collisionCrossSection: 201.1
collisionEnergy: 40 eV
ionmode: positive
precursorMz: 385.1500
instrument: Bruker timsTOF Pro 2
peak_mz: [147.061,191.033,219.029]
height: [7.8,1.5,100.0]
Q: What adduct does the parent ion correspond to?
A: [M+H]+
Q: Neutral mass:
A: 384.1420
Q: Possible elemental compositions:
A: C20H21FN4OS (+1.9 ppm), C13H18F2N10S (+5.9 ppm), C11H25ClN8O3S (-8.2 ppm); 118 CHNOPSFCl formulas within 10 ppm
Q: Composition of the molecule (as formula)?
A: C20H21FN4OS
Q: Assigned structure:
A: Cc1sc(C(=O)N2CCN(c3cnn(C)c3)CC2)cc1-c1ccc(F)cc1
